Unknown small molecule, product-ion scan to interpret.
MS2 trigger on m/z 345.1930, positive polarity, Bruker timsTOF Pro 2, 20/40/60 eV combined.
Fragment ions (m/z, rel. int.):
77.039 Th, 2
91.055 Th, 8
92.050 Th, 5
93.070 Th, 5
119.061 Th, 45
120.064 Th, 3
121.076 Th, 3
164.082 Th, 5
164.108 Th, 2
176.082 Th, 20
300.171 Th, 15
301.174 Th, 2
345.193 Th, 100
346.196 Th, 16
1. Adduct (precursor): [M+H]+
2. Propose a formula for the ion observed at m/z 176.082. C9H10N3O+
3. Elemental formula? C18H24N4O3
4. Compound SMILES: NC(=O)C1CCC(C2CCN(C(=O)c3ccnc(C4CC4)n3)CC2)O1
